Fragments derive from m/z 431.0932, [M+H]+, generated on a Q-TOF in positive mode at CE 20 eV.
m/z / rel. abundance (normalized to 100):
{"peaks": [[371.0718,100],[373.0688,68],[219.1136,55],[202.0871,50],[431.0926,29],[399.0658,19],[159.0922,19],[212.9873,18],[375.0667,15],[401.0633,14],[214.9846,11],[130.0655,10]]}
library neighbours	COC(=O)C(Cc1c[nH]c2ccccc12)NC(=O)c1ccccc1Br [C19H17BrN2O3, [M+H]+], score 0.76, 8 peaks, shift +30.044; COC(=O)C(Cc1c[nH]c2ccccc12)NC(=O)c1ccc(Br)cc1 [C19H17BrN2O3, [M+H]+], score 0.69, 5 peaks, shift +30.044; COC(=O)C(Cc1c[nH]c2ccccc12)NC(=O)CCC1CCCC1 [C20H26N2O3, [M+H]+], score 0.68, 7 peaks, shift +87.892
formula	C22H20Cl2N2O3
fragments	399.0658 C21H17Cl2N2O2+, 371.0718 C20H17Cl2N2O+, 219.1136 C12H15N2O2+, 212.9873 C10H7Cl2O+, 202.0871 C12H12NO2+, 159.0922 C10H11N2+, 130.0655 C9H8N+
smiles	COC(=O)C(Cc1c[nH]c2ccccc12)NC(=O)C1CC1c1ccc(Cl)cc1Cl
